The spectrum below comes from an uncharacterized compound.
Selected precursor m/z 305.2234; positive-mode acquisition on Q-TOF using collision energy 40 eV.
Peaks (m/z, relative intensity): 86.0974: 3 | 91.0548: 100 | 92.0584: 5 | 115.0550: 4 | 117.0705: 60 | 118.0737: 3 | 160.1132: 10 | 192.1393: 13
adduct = [M+H]+
fragments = 192.1393 C12H18NO+; 160.1132 C11H14N+; 117.0705 C9H9+; 115.0550 C9H7+; 91.0548 C7H7+
diagnostic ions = 91.0548 = benzyl/tropylium
formula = C18H28N2O2
rdbe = 6
name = N-cyclopentyl-2-[(1-methoxy-3-phenylpropan-2-yl)(methyl)amino]acetamide
smiles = COCC(Cc1ccccc1)N(C)CC(=O)NC1CCCC1
